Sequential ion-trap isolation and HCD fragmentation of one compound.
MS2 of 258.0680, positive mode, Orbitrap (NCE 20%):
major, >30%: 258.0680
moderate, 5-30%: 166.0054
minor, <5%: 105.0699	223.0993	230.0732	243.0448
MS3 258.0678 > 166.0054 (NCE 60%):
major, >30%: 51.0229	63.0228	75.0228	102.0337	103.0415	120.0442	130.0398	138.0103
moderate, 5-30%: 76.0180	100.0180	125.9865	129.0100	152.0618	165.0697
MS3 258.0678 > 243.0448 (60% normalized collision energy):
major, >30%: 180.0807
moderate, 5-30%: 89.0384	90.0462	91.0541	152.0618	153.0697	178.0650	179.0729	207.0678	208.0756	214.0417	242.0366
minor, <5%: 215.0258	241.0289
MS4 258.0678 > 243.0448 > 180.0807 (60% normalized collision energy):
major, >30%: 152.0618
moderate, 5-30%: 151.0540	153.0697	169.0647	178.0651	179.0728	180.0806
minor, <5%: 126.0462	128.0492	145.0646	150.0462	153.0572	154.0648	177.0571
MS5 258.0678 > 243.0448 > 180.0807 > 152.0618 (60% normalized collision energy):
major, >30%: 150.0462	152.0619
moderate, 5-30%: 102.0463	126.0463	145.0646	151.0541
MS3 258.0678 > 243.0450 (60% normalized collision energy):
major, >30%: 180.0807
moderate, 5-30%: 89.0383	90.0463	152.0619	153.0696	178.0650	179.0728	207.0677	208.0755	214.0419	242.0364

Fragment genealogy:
C15H13ClNO+ -(C7H8)-> C8H5ClNO+
C15H13ClNO+ -(CH3)-> C14H10ClNO+ -(CClO)-> C13H10N+ -(CH2N)-> C12H8+
1. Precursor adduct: [M+H]+
2. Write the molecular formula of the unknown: C15H12ClNO
3. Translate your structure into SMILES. Cc1ccc(C2=Nc3ccc(Cl)cc3OC2)cc1
